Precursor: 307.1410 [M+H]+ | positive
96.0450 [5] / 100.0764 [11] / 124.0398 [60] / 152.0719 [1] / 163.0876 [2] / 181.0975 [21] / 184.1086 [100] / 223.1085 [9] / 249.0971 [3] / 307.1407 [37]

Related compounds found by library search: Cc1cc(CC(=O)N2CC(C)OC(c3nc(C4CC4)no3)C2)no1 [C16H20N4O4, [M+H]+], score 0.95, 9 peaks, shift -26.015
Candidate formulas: C7H15F5N8 (-0.8 ppm), C15H14N8 (-1.4 ppm), C14H18N4O4 (+3.0 ppm), C9H19ClN8O2 (+5.8 ppm), C9H16F2N8O2 (-8.8 ppm); 29 CHNOPSFCl formulas within 10 ppm
So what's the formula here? C14H18N4O4
What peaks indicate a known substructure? 100.0764 = methylene-morpholinium
Total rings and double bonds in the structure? 8
What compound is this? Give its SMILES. Cc1noc(C2CN(C(=O)Cc3cc(C)on3)CC(C)O2)n1
Instrument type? Bruker timsTOF Pro 2
Collision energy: 20 eV
CCS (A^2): 161.9
